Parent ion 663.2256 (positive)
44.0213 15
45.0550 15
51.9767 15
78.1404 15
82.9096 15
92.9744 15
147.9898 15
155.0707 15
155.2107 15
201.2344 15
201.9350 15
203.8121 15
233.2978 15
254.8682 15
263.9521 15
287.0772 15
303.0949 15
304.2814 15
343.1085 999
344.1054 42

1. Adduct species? [2M+Na]+
2. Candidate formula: C16H17FN2O4
3. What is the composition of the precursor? C32H34F2N4NaO8+
4. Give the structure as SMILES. O=C(O)C1CCN(C(=O)c2cc(N3CCCC3=O)ccc2F)C1
5. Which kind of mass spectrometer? Bruker timsTOF Pro 2
6. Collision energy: 60 eV
7. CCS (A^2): 232.1
